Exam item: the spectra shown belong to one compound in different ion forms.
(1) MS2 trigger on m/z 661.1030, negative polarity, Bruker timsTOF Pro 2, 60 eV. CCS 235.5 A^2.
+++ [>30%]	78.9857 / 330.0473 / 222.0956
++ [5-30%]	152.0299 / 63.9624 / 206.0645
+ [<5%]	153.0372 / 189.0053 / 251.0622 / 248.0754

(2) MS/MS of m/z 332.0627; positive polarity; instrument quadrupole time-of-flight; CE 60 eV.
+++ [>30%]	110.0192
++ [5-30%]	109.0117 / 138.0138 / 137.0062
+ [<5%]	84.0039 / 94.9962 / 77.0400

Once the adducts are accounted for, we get 331.0551 from 661.1030 as [2M-H]-, 331.0554 from 332.0627 as [M+H]+.
Neutral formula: C13H17NO5S2
Fragmentation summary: from the [M+H]+ precursor, 138.0138 C7H6OS+; 137.0062 C7H5OS+; 110.0192 C6H6S+; 109.0117 C6H5S+
Putative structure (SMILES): Cc1sc(C(=O)N2CCCC2C(=O)O)cc1CS(C)(=O)=O
Name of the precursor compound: 1-[4-(methanesulfonylmethyl)-5-methylthiophene-2-carbonyl]pyrrolidine-2-carboxylic acid
